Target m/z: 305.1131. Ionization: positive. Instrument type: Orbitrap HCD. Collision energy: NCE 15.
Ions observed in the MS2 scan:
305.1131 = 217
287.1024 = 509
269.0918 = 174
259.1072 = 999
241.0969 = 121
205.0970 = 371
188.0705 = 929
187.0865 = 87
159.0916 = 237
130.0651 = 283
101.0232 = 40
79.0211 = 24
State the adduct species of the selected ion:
[M+H]+
Formula:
C15H16N2O5
Structure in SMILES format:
O=C(O)CCC(=O)NC(Cc1c[nH]c2ccccc12)C(=O)O
Putative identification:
N-(3-carboxypropanoyl)tryptophan
